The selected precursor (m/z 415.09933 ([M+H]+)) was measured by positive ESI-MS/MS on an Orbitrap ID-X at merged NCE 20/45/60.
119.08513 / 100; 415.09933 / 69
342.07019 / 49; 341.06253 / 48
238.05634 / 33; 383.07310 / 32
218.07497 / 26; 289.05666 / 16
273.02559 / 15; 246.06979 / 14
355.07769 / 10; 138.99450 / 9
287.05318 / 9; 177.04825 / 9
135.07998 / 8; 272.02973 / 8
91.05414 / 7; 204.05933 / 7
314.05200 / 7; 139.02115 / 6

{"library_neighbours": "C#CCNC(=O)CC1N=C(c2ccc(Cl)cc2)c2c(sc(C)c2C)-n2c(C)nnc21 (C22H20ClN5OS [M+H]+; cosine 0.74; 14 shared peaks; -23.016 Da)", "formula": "C20H19ClN4O2S", "fragments": "383.07310 C19H16ClN4OS+; 355.07769 C18H16ClN4S+; 341.06253 C17H14ClN4S+; 272.02973 C15H11ClNS+; 246.06979 C12H12N3OS+; 218.07497 C11H12N3S+; 204.05933 C10H10N3S+; 177.04825 C9H9N2S+", "smiles": "COC(=O)CC1N=C(c2ccc(Cl)cc2)c2c(sc(C)c2C)-n2c(C)nnc21"}
